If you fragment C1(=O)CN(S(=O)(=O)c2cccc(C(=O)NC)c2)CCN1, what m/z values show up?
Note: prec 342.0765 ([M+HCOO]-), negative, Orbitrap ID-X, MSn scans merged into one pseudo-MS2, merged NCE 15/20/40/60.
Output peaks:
[44.9977, 24]
[63.9624, 5] = O2S-
[64.9702, 4] = HO2S-
[134.0612, 90] = C8H8NO-
[141.0018, 5] = C6H5O2S-
[150.0562, 3]
[198.0229, 100] = C8H8NO3S-
[296.0705, 65] = C12H14N3O4S-
